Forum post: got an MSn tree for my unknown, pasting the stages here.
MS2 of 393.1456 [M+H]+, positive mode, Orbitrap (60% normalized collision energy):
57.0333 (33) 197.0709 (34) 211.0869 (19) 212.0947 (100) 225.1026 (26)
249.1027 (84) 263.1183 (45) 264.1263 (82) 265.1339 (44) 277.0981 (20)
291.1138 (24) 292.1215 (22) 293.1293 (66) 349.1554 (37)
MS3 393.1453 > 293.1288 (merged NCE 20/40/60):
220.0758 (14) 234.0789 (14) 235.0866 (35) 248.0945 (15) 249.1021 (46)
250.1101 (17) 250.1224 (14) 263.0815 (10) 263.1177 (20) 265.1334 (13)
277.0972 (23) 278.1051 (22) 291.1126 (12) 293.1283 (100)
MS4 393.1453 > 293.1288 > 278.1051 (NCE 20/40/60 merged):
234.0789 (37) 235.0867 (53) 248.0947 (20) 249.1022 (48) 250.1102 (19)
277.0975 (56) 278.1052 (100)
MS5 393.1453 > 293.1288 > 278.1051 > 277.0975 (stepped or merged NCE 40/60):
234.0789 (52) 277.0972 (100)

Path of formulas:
C22H21N2O5+ -(C4H4O3)-> C18H17N2O2+ -(CH3)-> C17H14N2O2+ -(H)-> C17H13N2O2+
{"formula": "C22H20N2O5", "smiles": "CCc1c2c(nc3ccc(O)cc13)-c1cc3c(c(=O)n1C2)COC(=O)C3(O)CC", "name": "7-Ethyl-10-hydroxycamptothecin"}
